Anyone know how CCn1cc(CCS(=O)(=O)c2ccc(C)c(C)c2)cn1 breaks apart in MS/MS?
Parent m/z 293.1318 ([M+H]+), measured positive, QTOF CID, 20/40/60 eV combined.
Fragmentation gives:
293.1328 (100, C15H21N2O2S+), 123.0929 (75, C7H11N2+), 95.0616 (39, C5H7N2+), 82.0663 (4)
CCS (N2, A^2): 173.1
